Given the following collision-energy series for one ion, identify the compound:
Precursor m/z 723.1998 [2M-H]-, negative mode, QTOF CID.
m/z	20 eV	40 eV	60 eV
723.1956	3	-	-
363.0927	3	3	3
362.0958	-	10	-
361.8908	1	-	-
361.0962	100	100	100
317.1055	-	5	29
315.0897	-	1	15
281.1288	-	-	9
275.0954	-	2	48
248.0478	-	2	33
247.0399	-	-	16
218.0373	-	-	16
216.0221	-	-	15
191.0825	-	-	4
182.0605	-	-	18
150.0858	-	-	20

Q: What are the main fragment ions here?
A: 361.0962 C18H18ClN2O4-, 317.1055 C17H18ClN2O2-, 315.0897 C17H16ClN2O2-, 275.0954 C15H16ClN2O-, 248.0478 C13H11ClNO2-, 218.0373 C12H9ClNO-, 216.0221 C12H7ClNO-, 182.0605 C12H8NO-
Q: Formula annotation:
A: C18H19ClN2O4
Q: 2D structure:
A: CC(C)C(NC(=O)c1ccc(=O)n(Cc2ccccc2Cl)c1)C(=O)O
Q: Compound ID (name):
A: (2R)-2-({1-[(2-chlorophenyl)methyl]-6-oxo-1,6-dihydropyridin-3-yl}formamido)-3-methylbutanoic acid
